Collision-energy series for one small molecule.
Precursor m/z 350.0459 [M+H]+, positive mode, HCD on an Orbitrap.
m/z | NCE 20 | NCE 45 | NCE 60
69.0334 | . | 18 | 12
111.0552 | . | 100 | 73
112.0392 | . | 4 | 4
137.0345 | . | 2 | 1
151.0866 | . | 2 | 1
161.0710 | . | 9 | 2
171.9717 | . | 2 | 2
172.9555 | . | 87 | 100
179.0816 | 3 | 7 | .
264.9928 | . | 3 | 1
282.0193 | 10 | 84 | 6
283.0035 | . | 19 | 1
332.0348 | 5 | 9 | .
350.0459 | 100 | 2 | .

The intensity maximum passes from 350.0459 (C16H14Cl2N3O2+) at low energy to 172.9555 (C7H3Cl2O+) at high energy.
{"formula": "C16H13Cl2N3O2", "class": "Benzenoids > Benzene and substituted derivatives > Benzoic acids and derivatives", "smiles": "O=C(Nc1ccnc(NC(=O)C2CC2)c1)c1c(Cl)cccc1Cl"}
